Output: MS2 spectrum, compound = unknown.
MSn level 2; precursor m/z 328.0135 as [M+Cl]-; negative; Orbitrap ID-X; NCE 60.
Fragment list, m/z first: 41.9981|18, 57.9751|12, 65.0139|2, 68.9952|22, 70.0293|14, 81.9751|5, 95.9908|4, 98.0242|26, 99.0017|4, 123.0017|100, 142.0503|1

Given [M+Cl]-, one obtains M = 328.0135 - 34.9694 = 293.0441 Da.
Only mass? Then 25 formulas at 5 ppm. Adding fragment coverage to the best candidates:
C8H12F4NO4P +0.3 ppm, 93%
C10H10F3N3O2S -1.6 ppm, 100%
C7H8F5N3O4 +2.1 ppm, 91%
C12H11ClF3NO2 +3.6 ppm, 90%
C11H11F3NO3P +4.2 ppm, 93%
C10H10F3N3O2S explains the most fragment signal, so it is taken as the formula (-1.6 ppm, 6 rings plus double bonds).
Main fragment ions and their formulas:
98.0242 C4H4NO2-, loss of C6H6ClF3N2S
70.0293 C3H4NO-, loss of C7H6ClF3N2OS
68.9952 CF3-, loss of C9H10ClN3O2S
41.9981 CNO-, loss of C9H10ClF3N2OS; cyanate
Portions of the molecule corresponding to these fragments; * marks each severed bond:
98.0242 *C(=O)NCC(*)(C)O
70.0293 *NCC(*)(C)O
68.9952 *C(F)(F)F
Which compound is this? N-(3,3,3-trifluoro-2-hydroxy-2-methylpropyl)imidazo[4,3-b][1,3]thiazole-3-carboxamide, C10H10F3N3O2S, SMILES CC(O)(CNC(=O)c1csc2cncn12)C(F)(F)F.
